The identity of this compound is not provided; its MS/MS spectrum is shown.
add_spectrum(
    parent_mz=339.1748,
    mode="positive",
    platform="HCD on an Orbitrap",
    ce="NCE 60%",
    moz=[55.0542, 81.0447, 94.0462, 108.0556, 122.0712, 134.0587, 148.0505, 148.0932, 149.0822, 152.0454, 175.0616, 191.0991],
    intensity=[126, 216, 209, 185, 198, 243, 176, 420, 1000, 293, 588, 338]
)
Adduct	[M+H]+
Formula	C15H20F2N6O
Smiles	C(F)(F)CN1CCC(NC(=O)Nc2ccnc3cc(C)nn23)CC1
